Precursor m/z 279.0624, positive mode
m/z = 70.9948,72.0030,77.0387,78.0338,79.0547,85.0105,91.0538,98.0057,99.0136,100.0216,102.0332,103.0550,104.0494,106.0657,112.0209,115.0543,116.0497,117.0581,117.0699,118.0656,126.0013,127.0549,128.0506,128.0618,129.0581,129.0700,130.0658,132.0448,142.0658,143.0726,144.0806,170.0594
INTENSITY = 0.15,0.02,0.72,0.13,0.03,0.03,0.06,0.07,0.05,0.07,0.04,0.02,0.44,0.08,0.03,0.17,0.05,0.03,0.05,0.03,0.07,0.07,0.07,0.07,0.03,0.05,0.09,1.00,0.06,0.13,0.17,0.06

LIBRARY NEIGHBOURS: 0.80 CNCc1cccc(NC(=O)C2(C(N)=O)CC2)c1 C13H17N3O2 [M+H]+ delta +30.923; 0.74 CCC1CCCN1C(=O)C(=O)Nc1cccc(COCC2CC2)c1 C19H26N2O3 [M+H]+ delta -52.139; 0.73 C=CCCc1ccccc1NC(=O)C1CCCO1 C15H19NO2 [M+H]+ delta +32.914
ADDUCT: [M+H]+
NEUTRAL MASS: 278.0548
FORMULA: C13H14N2OS2
GROUPS: amide, thioether, benzene ring, thiazole
SMILES: CSCc1ccccc1NC(=O)c1scnc1C
INSTRUMENT: Bruker timsTOF Pro 2
COLLISION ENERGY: 60 eV
CCS: 163.7
